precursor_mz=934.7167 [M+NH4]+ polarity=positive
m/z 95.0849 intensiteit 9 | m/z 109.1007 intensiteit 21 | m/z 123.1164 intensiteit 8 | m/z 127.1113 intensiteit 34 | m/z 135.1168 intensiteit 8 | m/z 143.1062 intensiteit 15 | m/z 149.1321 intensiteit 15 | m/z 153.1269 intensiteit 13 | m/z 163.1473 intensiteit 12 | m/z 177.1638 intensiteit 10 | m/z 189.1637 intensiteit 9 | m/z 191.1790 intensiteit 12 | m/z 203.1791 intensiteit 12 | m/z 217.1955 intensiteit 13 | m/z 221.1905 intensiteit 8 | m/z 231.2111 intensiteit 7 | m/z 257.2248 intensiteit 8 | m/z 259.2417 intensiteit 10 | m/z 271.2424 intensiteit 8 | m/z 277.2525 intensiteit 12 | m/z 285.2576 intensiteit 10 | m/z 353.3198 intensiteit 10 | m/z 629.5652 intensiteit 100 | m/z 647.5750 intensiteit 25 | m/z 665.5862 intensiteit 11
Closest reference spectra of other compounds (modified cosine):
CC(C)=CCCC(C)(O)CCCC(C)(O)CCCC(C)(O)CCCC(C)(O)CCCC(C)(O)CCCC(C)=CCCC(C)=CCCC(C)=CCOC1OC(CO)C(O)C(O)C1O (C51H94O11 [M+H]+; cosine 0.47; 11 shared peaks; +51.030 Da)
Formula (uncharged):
C51H96O13
Is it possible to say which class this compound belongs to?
Prenol lipids / Polyterpenoids
Putative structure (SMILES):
OC1C(O)C(CO)OC(OCC=C(C)CCC=C(C)CCC(O)C(C)(O)CCCC(C)(O)CCCC(C)(O)CCCC(C)(O)CCCC(C)(O)CCCC(C)(O)CCC=C(C)C)C1O
MS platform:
Orbitrap ID-X
CE:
15% (normalized)
